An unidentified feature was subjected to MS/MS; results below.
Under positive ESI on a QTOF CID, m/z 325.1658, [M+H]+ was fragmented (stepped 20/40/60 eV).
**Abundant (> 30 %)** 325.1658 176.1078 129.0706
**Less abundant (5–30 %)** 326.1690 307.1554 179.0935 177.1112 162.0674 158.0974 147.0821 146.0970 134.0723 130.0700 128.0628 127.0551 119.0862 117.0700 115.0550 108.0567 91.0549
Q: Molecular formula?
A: C18H20N4O2
Q: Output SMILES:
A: Cn1cc(-c2cc(CN3CCc4ccccc4C3CO)on2)cn1
